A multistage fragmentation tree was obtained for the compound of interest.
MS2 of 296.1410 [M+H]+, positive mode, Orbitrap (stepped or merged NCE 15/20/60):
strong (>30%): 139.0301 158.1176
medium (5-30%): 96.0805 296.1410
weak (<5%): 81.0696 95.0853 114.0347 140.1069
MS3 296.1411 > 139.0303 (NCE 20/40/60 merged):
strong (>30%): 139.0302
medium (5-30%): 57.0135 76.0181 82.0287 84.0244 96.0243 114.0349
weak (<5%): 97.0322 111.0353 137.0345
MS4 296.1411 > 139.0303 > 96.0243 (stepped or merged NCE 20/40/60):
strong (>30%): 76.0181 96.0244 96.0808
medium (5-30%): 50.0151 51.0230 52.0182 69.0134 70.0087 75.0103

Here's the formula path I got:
C14H19FN3O3+ -(C8H15NO2)-> C6H4FN2O+ -(CHNO)-> C5H3FN+
formula	C14H18FN3O3
smiles	O=C(O)CCC1CCCN(C(=O)Nc2cncc(F)c2)C1
